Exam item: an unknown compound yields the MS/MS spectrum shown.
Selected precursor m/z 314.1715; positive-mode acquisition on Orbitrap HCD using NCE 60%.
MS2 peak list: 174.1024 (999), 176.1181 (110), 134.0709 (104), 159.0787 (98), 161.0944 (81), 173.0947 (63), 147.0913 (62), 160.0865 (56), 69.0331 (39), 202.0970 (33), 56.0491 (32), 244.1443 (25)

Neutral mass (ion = [M+H]+): 314.1715 - 1.0073 = 313.1642 Da.
15 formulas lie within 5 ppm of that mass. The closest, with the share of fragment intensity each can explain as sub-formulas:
C15H27N3S2 -1.3 ppm, 23%
C10H19F4N7 +1.3 ppm, 16%
C14H23N3O5 +1.4 ppm, 25%
C15H19N7O -2.8 ppm, 100%
Highest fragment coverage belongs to C15H19N7O, which deviates by -2.8 ppm and has RDBE 10.
Going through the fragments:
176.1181 C10H14N3+, loss of C5H6N4O
174.1024 C10H12N3+, loss of C5H8N4O
161.0944 C9H11N3+, loss of C6H9N4O
159.0787 C9H9N3+, loss of C6H11N4O
134.0709 C7H8N3+, loss of C8H12N4O
Putative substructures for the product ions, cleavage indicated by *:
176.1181 *Nc1ccc2nc(C(C)C)[nH]c2c1
174.1024 *Nc1ccc2nc(C(C)C)[nH]c2c1
134.0709 *Nc1ccc2nc(*)[nH]c2c1
Annotation: CC(C)c1nc2ccc(NC(=O)CCCn3cnnn3)cc2[nH]1, C15H19N7O
